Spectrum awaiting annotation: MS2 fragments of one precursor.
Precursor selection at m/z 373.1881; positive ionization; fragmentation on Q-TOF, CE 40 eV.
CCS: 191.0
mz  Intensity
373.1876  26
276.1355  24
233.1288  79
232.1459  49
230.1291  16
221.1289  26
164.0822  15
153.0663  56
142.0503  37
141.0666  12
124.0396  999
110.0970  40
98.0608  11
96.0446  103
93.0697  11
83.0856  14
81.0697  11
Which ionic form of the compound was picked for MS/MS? [M+H]+
Theoretical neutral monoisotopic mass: 372.1798
Ion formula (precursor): C19H25N4O4+
Major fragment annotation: 233.1288 C13H17N2O2+, 232.1459 C13H18N3O+, 153.0663 C7H9N2O2+, 124.0396 C6H6NO2+, 96.0446 C5H6NO+
Which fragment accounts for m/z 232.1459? C13H18N3O+
Name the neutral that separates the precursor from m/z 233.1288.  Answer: C6H8N2O2
Formula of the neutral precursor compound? C19H24N4O4
What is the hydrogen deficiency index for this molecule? 10
Detected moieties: amide, piperidine, pyrrolidine
Output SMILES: CCc1nc(C(=O)N2CC3CCCN(C(=O)c4coc(CC)n4)C3C2)co1
